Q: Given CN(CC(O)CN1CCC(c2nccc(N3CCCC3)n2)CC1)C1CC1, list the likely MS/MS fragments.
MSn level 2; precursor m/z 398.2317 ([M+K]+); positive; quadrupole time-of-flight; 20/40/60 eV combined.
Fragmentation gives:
94.0537: 2 = C5H6N2+; 128.1066: 21 = C7H14NO+; 216.1499: 29 = C13H18N3+; 245.1775: 100 = C14H21N4+; 245.2044: 14; 269.1347: 15
